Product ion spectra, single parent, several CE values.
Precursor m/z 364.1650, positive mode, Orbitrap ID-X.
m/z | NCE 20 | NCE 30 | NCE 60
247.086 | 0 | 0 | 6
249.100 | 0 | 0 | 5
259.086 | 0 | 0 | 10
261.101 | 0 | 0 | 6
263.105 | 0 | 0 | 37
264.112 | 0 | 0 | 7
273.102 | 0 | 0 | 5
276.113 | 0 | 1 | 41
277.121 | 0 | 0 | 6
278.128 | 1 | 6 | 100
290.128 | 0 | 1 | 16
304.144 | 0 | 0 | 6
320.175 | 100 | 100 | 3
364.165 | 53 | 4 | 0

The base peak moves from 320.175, C20H22N3O+, at the lowest energy to 278.128, C17H16N3O+, at the highest.
{"adduct": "[M+H]+", "fragments": "320.175 C20H22N3O+, 290.128 C18H16N3O+, 278.128 C17H16N3O+, 276.113 C17H14N3O+, 259.086 C17H11N2O+", "formula": "C21H21N3O3", "class": "Quinolines and derivatives / Quinoline carboxylic acids", "smiles": "n1(C2CC2)cc(C(=O)O)c(=O)c2ccc(-c3cnc(NC)c(C)c3)c(C)c21", "name": "Ozenoxacin"}
